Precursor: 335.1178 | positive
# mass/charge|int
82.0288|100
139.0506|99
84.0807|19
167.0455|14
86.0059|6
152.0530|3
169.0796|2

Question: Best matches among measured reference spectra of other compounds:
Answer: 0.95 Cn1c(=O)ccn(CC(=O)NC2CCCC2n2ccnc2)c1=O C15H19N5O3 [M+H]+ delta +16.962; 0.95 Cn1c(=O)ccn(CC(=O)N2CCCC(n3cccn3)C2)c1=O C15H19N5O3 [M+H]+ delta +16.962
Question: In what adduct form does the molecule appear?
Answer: [M+H]+
Question: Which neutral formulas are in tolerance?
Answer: C11H21ClF2N2O5 (-0.5 ppm), C15H18N4O3S (+1.7 ppm), C10H25Cl2N4O2P (+3.9 ppm); 78 CHNOPSFCl formulas within 10 ppm
Question: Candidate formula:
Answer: C15H18N4O3S
Question: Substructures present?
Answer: amide; piperidine; thiazole; pyrimidine
Question: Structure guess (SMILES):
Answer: Cn1c(=O)ccn(CC(=O)N2CCCCC2c2nccs2)c1=O
Question: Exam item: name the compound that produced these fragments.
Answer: 3-methyl-1-{2-oxo-2-[2-(1,3-thiazol-2-yl)piperidin-1-yl]ethyl}-1,2,3,4-tetrahydropyrimidine-2,4-dione
Question: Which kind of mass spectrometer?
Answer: Bruker timsTOF Pro 2
Question: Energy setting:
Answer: 40 eV
Question: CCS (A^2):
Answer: 171.1
